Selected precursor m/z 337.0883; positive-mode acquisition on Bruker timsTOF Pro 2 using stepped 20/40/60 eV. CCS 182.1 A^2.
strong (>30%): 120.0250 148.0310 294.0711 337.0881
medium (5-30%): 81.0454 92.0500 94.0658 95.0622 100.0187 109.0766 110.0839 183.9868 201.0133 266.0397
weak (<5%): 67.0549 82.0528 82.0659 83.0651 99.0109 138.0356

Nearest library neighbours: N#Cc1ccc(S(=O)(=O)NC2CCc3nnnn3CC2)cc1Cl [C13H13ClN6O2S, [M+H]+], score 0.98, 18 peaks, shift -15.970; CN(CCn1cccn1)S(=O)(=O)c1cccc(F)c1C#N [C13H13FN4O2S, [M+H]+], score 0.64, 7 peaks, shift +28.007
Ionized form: [M+H]+
Which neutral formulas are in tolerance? C14H19Cl2FN2O2 (+0.8 ppm), C11H7F3N10 (+0.9 ppm), C13H13FN6O2S (+1.6 ppm), C17H17FO4S (-6.4 ppm), C13H18F2N2O2S2 (+9.7 ppm); 101 CHNOPSFCl formulas within 10 ppm
Top-ranked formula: C13H13FN6O2S
Which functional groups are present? nitrile, sulfonamide, benzene ring, aryl fluoride
Structure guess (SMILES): N#Cc1ccc(S(=O)(=O)NC2CCc3nnnn3CC2)cc1F
